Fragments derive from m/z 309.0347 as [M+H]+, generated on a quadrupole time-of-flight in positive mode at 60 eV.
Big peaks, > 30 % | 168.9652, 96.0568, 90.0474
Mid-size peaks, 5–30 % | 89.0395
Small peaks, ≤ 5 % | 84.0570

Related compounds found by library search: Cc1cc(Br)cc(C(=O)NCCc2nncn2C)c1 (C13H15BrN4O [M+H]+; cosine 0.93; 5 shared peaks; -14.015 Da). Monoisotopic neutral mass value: 308.0273. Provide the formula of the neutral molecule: C12H13BrN4O. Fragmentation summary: 168.9652 C7H6Br+; 96.0568 C4H6N3+; 90.0474 C7H6+; 89.0395 C7H5+; 84.0570 C3H6N3+. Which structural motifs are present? amide, benzene ring, aryl bromide. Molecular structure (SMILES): C(C(=O)NCc1n[nH]c(C)n1)c1cccc(Br)c1.
